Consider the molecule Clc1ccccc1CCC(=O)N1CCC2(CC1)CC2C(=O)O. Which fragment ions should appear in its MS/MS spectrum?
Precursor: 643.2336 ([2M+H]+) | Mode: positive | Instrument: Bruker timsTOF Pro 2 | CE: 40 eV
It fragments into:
138.0926, 33
156.1006, 9 [C8H14NO2+]
304.1103, 15
322.1191, 100 [C17H21ClNO3+]
Collision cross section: 243.0
